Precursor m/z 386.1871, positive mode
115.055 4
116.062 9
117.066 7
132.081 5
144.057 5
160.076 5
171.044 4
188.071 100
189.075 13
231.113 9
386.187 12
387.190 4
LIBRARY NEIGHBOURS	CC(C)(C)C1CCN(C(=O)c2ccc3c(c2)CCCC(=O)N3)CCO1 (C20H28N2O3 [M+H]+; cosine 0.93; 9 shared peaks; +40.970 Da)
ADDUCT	[M+H]+
CANDIDATE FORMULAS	C18H28ClF4NO (+0.7 ppm), C24H23N3O2 (+2.1 ppm), C16H28ClN7S (-4.5 ppm); 75 CHNOPSFCl formulas within 10 ppm
FORMULA	C24H23N3O2
SMILES	O=C1CCCc2cc(C(=O)N3CCn4cccc4C3c3ccccc3)ccc2N1
NAME	7-{1-phenyl-1H,2H,3H,4H-pyrrolo[1,2-a]pyrazine-2-carbonyl}-2,3,4,5-tetrahydro-1H-1-benzazepin-2-one
INSTRUMENT	Bruker timsTOF Pro 2
COLLISION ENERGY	stepped 20/40/60 eV
CCS	199.4
